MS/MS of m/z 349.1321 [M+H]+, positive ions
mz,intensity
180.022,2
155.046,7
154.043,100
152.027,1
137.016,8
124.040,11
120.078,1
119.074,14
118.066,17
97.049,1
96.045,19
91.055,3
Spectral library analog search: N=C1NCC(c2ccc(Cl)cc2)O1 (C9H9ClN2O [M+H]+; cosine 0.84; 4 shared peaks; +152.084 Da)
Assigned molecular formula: C18H21ClN2O3
List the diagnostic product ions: 91.055 = benzyl/tropylium
In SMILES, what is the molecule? c1cccc(C2CN(C(=O)Cc3cc(C)on3)C(C)(C)CO2)c1Cl
Instrument: Bruker timsTOF Pro 2
Collision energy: 40 eV
Collision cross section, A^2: 179.4
